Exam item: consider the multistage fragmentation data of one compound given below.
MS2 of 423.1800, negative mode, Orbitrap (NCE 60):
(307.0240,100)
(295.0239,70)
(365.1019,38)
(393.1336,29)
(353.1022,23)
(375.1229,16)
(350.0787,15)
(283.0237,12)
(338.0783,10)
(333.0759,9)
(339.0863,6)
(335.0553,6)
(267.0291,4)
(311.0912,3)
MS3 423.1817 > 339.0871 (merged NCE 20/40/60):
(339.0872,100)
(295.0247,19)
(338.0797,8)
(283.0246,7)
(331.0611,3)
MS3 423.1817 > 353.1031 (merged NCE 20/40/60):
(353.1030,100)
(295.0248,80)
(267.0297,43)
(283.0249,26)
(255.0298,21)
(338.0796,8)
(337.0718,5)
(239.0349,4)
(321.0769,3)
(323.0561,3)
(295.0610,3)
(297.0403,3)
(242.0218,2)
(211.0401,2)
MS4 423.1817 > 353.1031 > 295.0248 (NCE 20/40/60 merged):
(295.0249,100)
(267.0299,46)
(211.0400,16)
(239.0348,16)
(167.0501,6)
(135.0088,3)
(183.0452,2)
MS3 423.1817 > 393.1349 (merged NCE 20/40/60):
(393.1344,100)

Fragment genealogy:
C25H27O6- -(C6H12)-> C19H15O6-
C25H27O6- -(C5H10)-> C20H17O6- -(C4H10)-> C16H7O6-
C25H27O6- -(C2H6)-> C23H21O6-
ADDUCT: [M-H]-
FORMULA: C25H28O6
CLASS: Organoheterocyclic compounds / Benzopyrans
NP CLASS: Shikimates and Phenylpropanoids / Xanthones
SMILES: COc1cc2oc3cc(O)c(CC=C(C)C)c(O)c3c(=O)c2c(CC=C(C)C)c1OC
NAME: Cowaxanthone B
